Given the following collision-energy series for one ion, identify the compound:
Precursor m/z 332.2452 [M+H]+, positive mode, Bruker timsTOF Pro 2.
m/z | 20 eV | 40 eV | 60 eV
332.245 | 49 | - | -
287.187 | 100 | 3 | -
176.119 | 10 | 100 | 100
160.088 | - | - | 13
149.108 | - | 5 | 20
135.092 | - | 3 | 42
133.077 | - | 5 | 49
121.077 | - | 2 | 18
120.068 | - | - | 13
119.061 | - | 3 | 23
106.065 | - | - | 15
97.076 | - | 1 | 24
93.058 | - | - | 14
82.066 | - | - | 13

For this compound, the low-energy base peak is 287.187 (C16H23N4O+) and the high-energy base peak is 176.119 (C10H14N3+).
Question: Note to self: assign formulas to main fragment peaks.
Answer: 287.187 C16H23N4O+; 176.119 C10H14N3+; 160.088 C9H10N3+; 149.108 C9H13N2+; 135.092 C8H11N2+; 133.077 C8H9N2+; 121.077 C7H9N2+; 120.068 C7H8N2+
Question: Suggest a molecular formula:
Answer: C18H29N5O
Question: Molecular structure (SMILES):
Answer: C(=O)(NCC(C1CC1)N(C)C)c1cccc(N2CCN(C)CC2)n1
